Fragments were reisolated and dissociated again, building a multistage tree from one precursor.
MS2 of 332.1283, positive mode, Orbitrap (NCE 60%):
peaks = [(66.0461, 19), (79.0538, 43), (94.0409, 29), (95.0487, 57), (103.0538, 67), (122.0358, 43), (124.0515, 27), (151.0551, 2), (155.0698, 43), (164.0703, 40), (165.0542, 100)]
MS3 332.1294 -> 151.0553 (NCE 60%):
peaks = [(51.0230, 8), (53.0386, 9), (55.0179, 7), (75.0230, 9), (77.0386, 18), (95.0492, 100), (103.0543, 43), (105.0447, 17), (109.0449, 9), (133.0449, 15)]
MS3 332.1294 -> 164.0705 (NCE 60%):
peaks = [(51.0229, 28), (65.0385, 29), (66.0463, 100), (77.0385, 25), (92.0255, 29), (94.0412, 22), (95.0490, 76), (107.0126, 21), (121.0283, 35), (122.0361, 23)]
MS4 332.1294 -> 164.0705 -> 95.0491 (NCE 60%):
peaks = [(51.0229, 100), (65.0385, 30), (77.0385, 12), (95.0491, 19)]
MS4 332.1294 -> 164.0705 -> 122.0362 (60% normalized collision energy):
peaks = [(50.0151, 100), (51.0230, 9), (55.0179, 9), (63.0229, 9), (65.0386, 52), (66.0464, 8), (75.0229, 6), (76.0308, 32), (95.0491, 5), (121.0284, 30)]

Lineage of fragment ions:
C18H19FNO4+ -(C9H11NO3)-> C9H8FO+
C18H19FNO4+ -(C9H9FO2)-> C9H10NO2+ -(C3H3NO)-> C6H7O+
C18H19FNO4+ -(C9H9FO2)-> C9H10NO2+ -(C2H4N)-> C7H6O2+
Precursor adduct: [M+H]+
What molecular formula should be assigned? C18H18FNO4
Annotated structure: COc1ccc(C(=O)NC2(c3ccccc3F)COC2)cc1OC
